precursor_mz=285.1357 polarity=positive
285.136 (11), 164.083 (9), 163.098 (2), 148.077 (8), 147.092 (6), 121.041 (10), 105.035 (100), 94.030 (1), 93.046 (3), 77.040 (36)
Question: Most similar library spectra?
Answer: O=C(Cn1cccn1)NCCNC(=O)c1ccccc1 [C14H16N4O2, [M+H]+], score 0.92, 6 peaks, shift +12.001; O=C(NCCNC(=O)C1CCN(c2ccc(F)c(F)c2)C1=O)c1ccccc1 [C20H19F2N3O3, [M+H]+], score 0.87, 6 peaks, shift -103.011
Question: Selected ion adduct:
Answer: [M+H]+
Question: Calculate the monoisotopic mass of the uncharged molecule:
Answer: 284.1273
Question: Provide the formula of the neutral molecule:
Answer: C15H16N4O2
Question: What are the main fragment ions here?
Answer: 164.083 C8H10N3O+, 148.077 C9H10NO+, 147.092 C9H11N2+, 121.041 C6H5N2O+, 105.035 C7H5O+, 93.046 C5H5N2+, 77.040 C6H5+
Question: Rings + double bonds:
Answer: 10
Question: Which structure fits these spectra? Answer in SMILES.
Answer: Cc1ncncc1C(=O)NCCNC(=O)c1ccccc1
Question: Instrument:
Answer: Bruker timsTOF Pro 2
Question: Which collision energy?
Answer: stepped 20/40/60 eV
